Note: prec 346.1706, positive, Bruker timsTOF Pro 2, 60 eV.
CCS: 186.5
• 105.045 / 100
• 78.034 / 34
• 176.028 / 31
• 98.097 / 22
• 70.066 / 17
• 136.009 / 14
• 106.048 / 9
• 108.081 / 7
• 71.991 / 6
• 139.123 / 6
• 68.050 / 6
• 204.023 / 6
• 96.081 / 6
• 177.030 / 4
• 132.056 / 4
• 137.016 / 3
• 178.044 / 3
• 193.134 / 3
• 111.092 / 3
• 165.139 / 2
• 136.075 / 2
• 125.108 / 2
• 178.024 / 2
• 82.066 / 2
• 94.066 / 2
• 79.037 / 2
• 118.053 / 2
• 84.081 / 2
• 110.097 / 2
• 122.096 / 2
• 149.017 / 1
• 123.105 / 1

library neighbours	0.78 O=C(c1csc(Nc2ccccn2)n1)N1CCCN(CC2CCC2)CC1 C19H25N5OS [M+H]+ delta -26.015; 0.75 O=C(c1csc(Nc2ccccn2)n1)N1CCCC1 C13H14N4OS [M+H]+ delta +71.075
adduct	[M+H]+
neutral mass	345.1623
formula	C17H23N5OS
fragments	176.028 C8H6N3S+; 98.097 C6H12N+; 78.034 C5H4N+
smiles	CCN1CCC(N(CC)C(=O)c2csc(Nc3ccccn3)n2)C1
